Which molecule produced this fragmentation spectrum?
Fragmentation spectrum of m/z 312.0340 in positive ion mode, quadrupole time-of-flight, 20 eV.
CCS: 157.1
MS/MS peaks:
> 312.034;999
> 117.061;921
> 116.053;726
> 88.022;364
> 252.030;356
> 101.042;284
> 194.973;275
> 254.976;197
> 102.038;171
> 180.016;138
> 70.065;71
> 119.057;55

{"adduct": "[M+H]+", "neutral_mass": "311.0262", "precursor_ion": "C11H13F3NO2S2+", "fragments": "117.061 C5H11NS+, 116.053 C5H10NS+, 88.022 C3H6NS+", "formula": "C11H12F3NO2S2", "rdbe": "5", "groups": "sulfonamide, thioether, benzene ring, aryl fluoride", "smiles": "c1(F)cc(S(=O)(=O)N2CCSC(C)C2)c(F)cc1F"}
